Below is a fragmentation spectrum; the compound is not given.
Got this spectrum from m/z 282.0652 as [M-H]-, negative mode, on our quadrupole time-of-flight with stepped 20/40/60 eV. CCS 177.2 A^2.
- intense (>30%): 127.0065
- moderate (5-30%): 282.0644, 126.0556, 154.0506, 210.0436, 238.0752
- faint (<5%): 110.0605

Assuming [M-H]-, what neutral mass results? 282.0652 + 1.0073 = 283.0725 Da.
My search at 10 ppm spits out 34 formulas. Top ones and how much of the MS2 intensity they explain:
C9H17NO7S -0.3 ppm, 100%
C12H14ClN3O3 +0.4 ppm, 100%
C13H9N5O3 +6.8 ppm, 100%
Tie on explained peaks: C12H14ClN3O3 vs C13H9N5O3. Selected C12H14ClN3O3 at +0.4 ppm, RDBE 7.
Annotated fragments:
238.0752 C11H13ClN3O-, loss of carbon dioxide (CO2)
210.0436 C9H9ClN3O-, loss of C3H4O2
154.0506 C7H8NO3-, loss of C5H5ClN2
127.0065 C5H4ClN2-, loss of C7H9NO3
126.0556 C6H8NO2-, loss of C6H5ClN2O
Putative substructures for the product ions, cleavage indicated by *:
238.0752 *C1CCCN1CC(=O)Nc1ccc(Cl)cn1
210.0436 *CCN(*)CC(=O)Nc1ccc(Cl)cn1
154.0506 *C(=O)CN1CCCC1C(=O)O
127.0065 *Nc1ccc(Cl)cn1
Output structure O=C(CN1CCCC1C(=O)O)Nc1ccc(Cl)cn1, formula C12H14ClN3O3.
